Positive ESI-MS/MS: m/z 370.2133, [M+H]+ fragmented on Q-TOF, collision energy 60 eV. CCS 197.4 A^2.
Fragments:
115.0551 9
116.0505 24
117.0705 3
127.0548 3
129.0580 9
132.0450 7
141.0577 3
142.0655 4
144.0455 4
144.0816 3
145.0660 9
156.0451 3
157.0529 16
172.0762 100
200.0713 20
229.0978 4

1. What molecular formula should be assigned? C21H27N3O3
2. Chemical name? N-[3-(azepan-1-yl)-3-oxopropyl]-6-methoxy-2-methylquinoline-3-carboxamide
3. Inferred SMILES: N1(C(=O)CCNC(=O)c2cc3cc(OC)ccc3nc2C)CCCCCC1
